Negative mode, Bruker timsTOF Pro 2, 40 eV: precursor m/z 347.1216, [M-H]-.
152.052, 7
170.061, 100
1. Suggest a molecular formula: C18H18F2N2O3
2. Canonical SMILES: O=C(NC1CCCC(F)(F)C1O)c1noc2c1CCc1ccccc1-2
